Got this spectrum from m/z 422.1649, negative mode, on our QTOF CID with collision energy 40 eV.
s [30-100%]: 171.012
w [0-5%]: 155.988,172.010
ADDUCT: [M+HCOO]-
CANDIDATE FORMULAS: C20H27NO4S (+1.6 ppm), C13H28FNO10 (-8.0 ppm), C17H23N5O5 (-8.5 ppm); 75 CHNOPSFCl formulas within 10 ppm
FORMULA: C20H27NO4S
RDBE: 8
GROUPS: amide, sulfone, benzene ring
SMILES: CC(Oc1ccc(S(C)(=O)=O)cc1)C(=O)NC12CC3CC(CC(C3)C1)C2
